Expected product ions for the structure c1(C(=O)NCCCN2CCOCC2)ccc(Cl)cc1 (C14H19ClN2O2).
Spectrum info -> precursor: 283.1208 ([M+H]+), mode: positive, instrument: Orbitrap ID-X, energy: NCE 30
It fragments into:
138.994 17
196.053 100
283.122 12
